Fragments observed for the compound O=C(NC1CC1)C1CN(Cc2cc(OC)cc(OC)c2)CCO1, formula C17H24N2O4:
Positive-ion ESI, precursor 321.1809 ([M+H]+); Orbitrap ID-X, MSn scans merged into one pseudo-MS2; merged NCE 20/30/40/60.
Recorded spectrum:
65.038 35, 77.038 20, 78.046 35, 91.054 42
95.049 18, 121.065 16, 151.075 100, 321.181 48
